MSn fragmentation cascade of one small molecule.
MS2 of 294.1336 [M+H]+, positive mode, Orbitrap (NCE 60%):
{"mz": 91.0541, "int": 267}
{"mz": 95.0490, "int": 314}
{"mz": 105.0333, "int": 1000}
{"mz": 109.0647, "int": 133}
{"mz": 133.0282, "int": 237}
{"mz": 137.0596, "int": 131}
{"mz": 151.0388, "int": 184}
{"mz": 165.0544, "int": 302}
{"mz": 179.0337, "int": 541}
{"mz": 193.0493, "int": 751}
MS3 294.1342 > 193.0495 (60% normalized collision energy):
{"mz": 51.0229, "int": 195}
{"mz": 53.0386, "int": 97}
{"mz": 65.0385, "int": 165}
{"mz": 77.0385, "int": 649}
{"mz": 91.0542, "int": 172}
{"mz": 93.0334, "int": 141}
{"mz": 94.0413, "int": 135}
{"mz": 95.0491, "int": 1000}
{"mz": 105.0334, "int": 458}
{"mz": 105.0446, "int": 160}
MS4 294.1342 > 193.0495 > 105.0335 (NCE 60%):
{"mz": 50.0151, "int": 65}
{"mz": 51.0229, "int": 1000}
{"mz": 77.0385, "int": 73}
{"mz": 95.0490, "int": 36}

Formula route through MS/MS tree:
C15H20NO5+ -(C5H11NO)-> C10H9O4+ -(C3H4O3)-> C7H5O+
Chemical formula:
C15H19NO5
Report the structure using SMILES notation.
C(=O)(NCC1CCCO1)c1cc(C(=O)O)c(OC)cc1C
